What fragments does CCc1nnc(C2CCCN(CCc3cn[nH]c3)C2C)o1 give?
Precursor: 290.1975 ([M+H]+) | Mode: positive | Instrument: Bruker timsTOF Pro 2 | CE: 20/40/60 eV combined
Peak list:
290.198:94 196.145:100 179.119:4 153.103:65 140.119:5 95.061:47
Ion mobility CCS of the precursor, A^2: 173.2
